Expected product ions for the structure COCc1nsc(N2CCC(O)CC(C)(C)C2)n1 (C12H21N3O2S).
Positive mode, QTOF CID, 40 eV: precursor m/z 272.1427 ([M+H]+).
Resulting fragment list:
large [> 30 %] at m/z 71.9911, 110.0969 [C7H12N+], 114.9967 [C3H3N2OS+], 124.1127 [C8H14N+], 167.1188, 200.0982, 240.1172 [C11H18N3OS+].
medium [5–30 %] at m/z 82.0660 [C5H8N+], 101.0175 [C3H5N2S+], 125.1207 [C8H15N+], 126.1280 [C8H16N+], 142.0437 [C5H8N3S+], 142.1229 [C8H16NO+], 144.0354, 149.1080, 152.1075.
Ion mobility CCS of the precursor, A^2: 161.0
